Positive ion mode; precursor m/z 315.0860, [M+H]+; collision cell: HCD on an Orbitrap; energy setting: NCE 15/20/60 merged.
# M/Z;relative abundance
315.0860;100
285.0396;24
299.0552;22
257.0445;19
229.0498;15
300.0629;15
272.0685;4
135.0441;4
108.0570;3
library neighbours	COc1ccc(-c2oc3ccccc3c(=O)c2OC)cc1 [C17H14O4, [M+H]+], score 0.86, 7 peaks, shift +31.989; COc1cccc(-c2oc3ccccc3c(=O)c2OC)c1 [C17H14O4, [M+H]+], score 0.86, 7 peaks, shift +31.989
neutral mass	314.0790
formula	C17H14O6
fragments	300.0629 C16H12O6+, 299.0552 C16H11O6+, 285.0396 C15H9O6+, 272.0685 C15H12O5+, 257.0445 C14H9O5+
neutral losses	CH3 (a methyl radical) to 300.0629
class	Phenylpropanoids and polyketides > Flavonoids
groups	phenol; methoxy; benzene ring
smiles	COc1ccc(-c2oc3cc(O)cc(O)c3c(=O)c2OC)cc1
name	Ermanin
reported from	Tanacetum microphyllum, Agnorhiza bolanderi and others
